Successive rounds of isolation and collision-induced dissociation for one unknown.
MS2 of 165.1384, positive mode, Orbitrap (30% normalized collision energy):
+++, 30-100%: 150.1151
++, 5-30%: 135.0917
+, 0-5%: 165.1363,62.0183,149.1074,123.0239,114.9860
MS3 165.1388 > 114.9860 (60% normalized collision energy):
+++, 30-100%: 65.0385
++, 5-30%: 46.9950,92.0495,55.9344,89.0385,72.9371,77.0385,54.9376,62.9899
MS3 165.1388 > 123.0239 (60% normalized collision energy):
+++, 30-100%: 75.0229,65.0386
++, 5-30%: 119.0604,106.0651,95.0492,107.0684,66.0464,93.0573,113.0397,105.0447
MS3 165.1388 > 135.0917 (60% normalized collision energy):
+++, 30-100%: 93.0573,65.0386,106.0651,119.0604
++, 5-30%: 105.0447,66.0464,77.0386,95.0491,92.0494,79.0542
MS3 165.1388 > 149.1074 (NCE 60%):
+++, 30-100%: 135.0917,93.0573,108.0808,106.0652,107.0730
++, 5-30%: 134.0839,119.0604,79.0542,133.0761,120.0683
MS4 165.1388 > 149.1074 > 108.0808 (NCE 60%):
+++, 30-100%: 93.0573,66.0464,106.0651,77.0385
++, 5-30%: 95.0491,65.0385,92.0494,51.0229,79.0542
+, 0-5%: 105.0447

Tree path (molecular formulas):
C10H17N2+ -(C2H6)-> C8H11N2+
C10H17N2+ -(CH4)-> C9H13N2+ -(C2H3N)-> C7H10N+
Adduct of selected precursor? [M+H]+. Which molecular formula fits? C10H16N2. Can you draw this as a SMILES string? CN(C)c1ccc(N(C)C)cc1.
